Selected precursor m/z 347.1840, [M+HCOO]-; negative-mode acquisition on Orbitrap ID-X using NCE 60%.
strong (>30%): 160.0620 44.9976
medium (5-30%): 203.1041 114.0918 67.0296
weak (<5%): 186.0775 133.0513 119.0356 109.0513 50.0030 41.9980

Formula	C15H22N6O
Smiles	CCC(CC)C(=O)NCCNc1ccc(-n2cccn2)nn1
